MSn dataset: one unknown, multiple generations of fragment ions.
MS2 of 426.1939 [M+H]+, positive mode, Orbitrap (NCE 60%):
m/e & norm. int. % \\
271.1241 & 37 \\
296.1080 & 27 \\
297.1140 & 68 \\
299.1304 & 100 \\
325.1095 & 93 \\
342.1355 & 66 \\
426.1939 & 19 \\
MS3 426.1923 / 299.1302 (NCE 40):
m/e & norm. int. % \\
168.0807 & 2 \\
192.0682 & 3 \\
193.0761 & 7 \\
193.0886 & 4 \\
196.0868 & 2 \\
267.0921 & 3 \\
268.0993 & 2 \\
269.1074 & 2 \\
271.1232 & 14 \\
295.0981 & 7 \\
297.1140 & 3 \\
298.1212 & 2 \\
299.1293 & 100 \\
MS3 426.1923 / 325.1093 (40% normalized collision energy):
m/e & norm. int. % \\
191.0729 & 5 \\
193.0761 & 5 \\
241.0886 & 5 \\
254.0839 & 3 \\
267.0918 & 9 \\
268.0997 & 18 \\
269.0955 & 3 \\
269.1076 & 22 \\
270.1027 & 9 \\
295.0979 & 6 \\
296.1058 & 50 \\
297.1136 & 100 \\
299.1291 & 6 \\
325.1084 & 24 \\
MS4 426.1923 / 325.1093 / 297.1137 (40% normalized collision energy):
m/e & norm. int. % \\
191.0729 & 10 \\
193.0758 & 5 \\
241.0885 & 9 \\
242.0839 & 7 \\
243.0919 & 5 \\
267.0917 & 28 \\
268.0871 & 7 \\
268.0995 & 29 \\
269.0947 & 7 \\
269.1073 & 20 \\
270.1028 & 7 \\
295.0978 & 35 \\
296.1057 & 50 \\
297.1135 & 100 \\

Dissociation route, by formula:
C25H24N5O2+, minus C6H9NO2 gives C19H15N4+
C25H24N5O2+, minus C5H11NO gives C20H13N4O+, minus CO gives C19H13N4+
1. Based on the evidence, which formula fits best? C25H23N5O2
2. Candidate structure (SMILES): O=C(NC1CCOCC1)c1ccc(-c2cc(-c3cn[nH]c3-c3ccccn3)ccn2)cc1
